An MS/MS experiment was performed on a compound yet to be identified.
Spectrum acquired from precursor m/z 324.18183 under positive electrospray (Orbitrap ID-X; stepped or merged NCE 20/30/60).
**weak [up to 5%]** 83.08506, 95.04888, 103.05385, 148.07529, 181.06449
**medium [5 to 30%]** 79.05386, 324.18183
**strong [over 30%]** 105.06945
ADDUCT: [M+H]+
NEUTRAL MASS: 323.1746
PRECURSOR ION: C18H22N5O+
FRAGMENTS: 105.06945 C8H9+; 103.05385 C8H7+; 79.05386 C6H7+
FORMULA: C18H21N5O
RDBE: 11
GROUPS: amide, benzene ring, pyrazole
SMILES: Cc1ccccc1Cn1nc(C)c(NC(=O)c2ccn(C)n2)c1C
